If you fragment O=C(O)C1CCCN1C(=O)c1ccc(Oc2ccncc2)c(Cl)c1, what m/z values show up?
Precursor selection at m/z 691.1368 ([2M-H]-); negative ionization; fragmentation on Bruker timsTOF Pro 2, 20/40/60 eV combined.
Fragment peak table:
345.0651 999
265.0985 592
301.0746 109
204.0221 72
CCS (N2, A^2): 250.2
